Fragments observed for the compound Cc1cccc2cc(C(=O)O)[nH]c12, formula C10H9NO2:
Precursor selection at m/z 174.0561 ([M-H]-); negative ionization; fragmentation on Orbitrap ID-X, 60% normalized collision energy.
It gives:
ions = [
    (114.035,0.11),
    (115.042,0.05),
    (129.058,0.31),
    (130.066,1.00),
    (161.048,0.02)
]
